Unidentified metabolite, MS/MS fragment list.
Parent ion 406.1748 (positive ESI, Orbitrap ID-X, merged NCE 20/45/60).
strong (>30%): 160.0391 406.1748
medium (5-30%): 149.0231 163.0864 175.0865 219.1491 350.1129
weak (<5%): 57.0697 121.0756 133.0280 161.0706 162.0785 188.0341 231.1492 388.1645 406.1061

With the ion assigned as [M+H]+, the free molecule has mass 406.1748 - 1.0073 = 405.1675.
The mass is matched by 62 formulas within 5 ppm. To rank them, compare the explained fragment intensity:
C17H24N7O3P -0.7 ppm, 100%
C23H23N3O4 -3.3 ppm, 100%
C13H21F2N9O4 -2.3 ppm, 99%
Fragment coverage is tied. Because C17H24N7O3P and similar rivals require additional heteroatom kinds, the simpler C23H23N3O4 is chosen (-3.3 ppm; RDBE 14).
Major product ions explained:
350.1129 C19H16N3O4+, loss of butene (C4H8)
219.1491 C13H19N2O+, loss of C10H5NO3
175.0865 C10H11N2O+, loss of C13H13NO3
163.0864 C9H11N2O+, loss of C14H13NO3
160.0391 C9H6NO2+, loss of C14H18N2O2
133.0280 C8H5O2+, loss of C15H19N3O2
57.0697 C4H9+, loss of C19H15N3O4; butyl cation
Rough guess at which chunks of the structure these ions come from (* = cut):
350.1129 *N1C(=O)CCc2cc(NC(=O)CN3C(=O)c4ccccc4C3=O)ccc21
219.1491 *Nc1ccc2c(c1)CCC(=O)N2CC(C)C
175.0865 *CN1C(=O)CCc2cc(N*)ccc21
163.0864 *Nc1ccc2c(c1)CCC(=O)N2*
It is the C23H23N3O4 compound drawn as CC(C)CN1C(=O)CCc2cc(NC(=O)CN3C(=O)c4ccccc4C3=O)ccc21.
